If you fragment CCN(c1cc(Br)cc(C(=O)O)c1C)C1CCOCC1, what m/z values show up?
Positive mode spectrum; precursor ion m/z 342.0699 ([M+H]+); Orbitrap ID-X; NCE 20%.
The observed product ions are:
strong (>30%): 85.0647 258.0124 342.0698
medium (5-30%): 43.0178 57.0698 67.0541 179.0941 240.0019
